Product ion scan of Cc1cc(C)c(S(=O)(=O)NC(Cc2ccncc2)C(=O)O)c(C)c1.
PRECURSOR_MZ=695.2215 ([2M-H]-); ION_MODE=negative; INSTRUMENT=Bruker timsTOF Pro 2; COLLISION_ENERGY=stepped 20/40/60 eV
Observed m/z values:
mass_to_charge = [104.0501, 119.0860, 148.0403, 183.0484, 198.0594, 347.1072]
abundance = [3, 4, 13, 36, 9, 100]
CCS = 246.2
